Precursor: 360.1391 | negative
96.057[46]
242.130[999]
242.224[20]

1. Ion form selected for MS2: [M-H]-
2. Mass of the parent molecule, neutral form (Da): 361.1460
3. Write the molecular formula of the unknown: C18H23N3O3S
4. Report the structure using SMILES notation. Cc1cccc(CCC(=O)Nc2cc(C)nn2C2CCS(=O)(=O)C2)c1
5. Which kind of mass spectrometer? Bruker timsTOF Pro 2
6. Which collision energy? 20 eV
7. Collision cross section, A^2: 189.8
